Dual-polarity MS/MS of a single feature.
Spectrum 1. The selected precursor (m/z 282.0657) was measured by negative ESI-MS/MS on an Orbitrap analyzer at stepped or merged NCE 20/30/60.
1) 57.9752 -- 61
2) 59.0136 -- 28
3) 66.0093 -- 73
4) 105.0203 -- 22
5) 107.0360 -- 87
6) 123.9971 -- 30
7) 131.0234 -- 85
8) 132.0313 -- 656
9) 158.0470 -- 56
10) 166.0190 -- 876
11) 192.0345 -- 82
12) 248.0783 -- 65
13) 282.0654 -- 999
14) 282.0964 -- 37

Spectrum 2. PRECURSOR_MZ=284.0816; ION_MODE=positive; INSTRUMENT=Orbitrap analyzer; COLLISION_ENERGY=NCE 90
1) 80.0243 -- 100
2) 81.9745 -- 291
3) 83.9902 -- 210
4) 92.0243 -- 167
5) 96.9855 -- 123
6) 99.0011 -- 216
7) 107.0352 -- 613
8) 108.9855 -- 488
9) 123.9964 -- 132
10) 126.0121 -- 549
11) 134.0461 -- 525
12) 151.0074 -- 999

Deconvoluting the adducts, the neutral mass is 283.0730 from 282.0657 as [M-H]-; 283.0743 from 284.0816 as [M+H]+.
formula: C10H13N5O3S
fragments: from the [M-H]- precursor, 248.0783 C10H10N5O3-, 192.0345 C7H6N5S-, 166.0190 C5H4N5S-, 132.0313 C5H2N5-, 131.0234 C5HN5-
smiles: Nc1nc(S)c2ncn(C3CC(O)C(CO)O3)c2n1
